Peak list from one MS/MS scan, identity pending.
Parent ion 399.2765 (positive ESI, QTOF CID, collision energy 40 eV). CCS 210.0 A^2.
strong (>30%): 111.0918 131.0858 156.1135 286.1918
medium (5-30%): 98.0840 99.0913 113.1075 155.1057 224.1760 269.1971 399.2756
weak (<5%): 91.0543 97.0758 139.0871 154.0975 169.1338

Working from [M+H]+: M = 399.2765 - 1.0073 = 398.2692 Da.
10 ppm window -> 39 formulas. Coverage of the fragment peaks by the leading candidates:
C20H35FN4O3 -0.2 ppm, 89%
C23H34N4O2 +2.6 ppm, 98%
C16H31FN10O +6.5 ppm, 98%
Result: C23H34N4O2 (+2.6 ppm, RDBE 9). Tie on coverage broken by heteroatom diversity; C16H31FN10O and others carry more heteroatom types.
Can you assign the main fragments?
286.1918 C17H24N3O+, loss of C6H11NO
224.1760 C12H22N3O+, loss of C11H13NO
156.1135 C7H14N3O+, loss of C16H21NO
131.0858 C10H11+, loss of C13H24N4O2
113.1075 C6H13N2+, loss of C17H22N2O2
111.0918 C6H11N2+, loss of C17H24N2O2
98.0840 C5H10N2+, loss of C18H25N2O2
Parts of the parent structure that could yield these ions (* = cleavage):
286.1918 *CN1CCN(CC(=O)NC2CCCc3ccccc32)CC1
224.1760 *CN1CCN(CC(=O)N2CCCCC2)CC1
156.1135 *CN1CCN(CC(=O)N*)CC1
131.0858 *C1CCCc2ccccc21
All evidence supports C23H34N4O2 with the connectivity O=C(CN1CCN(CC(=O)N2CCCCC2)CC1)NC1CCCc2ccccc21.
